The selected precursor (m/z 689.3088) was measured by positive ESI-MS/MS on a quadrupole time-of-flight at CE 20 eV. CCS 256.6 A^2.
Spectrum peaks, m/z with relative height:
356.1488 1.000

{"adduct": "[2M+Na]+", "formula": "C19H19N5O"}
